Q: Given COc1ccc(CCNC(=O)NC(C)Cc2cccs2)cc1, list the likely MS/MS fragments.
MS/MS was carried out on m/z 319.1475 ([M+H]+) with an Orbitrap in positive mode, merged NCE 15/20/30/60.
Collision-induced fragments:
{44.0494, 53%}  {97.0103, 52%}  {112.1121, 100%}  {125.0419, 61%}  {135.0804, 44%}  {142.0683, 42%}  {234.0593, 26%}
